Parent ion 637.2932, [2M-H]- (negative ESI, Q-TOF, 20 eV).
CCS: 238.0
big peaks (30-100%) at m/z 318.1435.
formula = C14H20F3N3O2
precursor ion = C28H39F6N6O4-
fragments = 318.1435 C14H19F3N3O2-
rdbe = 5
